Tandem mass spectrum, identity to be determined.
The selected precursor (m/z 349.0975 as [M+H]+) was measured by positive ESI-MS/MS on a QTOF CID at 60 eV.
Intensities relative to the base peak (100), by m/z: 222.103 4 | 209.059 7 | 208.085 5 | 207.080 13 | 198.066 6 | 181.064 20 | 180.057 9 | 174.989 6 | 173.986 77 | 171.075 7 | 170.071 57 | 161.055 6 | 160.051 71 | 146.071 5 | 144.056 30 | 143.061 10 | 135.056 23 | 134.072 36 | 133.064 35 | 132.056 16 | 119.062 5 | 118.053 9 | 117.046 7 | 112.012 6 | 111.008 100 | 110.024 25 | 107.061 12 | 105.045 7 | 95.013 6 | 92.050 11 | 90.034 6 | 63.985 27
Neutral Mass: 348.0892
Precursor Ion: C15H17N4O4S+
Fragments: 173.986 C5H4NO4S+, 170.071 C10H8N3+, 160.051 C8H6N3O+, 144.056 C8H6N3+, 134.072 C7H8N3+
Formula: C15H16N4O4S
Rdbe: 10
Groups: amide, sulfonamide, benzene ring, furan, imidazole
Smiles: CCCn1c(NC(=O)c2ccc(S(N)(=O)=O)o2)nc2ccccc21
